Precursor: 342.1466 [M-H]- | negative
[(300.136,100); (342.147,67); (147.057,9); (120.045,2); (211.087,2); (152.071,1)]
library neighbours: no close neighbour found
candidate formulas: C18H21N3O4 (+2.0 ppm), C10H26ClN7O2S (-5.4 ppm), C13H21F4N3O3 (+5.7 ppm), C9H20F3N9S (+7.1 ppm), C17H24F2NO2P (+7.6 ppm); 50 CHNOPSFCl formulas within 10 ppm
formula: C18H21N3O4
fragments: 300.136 C16H18N3O3-; 147.057 C8H7N2O-
rdbe: 10
smiles: COCCn1cc(C(=O)Nc2ccccc2N(C)C(C)=O)ccc1=O
name: 1-(2-methoxyethyl)-N-[2-(N-methylacetamido)phenyl]-6-oxo-1,6-dihydropyridine-3-carboxamide
instrument: Bruker timsTOF Pro 2
collision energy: 20 eV
ccs: 180.8
